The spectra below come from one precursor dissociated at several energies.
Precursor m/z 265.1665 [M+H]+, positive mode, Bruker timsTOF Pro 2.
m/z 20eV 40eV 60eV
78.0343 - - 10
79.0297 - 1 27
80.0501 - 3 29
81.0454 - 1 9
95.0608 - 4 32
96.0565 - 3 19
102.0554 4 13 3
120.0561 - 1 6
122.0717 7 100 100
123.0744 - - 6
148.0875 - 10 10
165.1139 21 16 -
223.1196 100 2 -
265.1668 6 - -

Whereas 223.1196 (C10H15N4O2+) is the most intense fragment under gentle conditions, 122.0717 (C6H8N3+) prevails under harsh ones.
{"formula": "C13H20N4O2", "smiles": "CC(C)OCC(=O)N1CCN(c2ncccn2)CC1"}
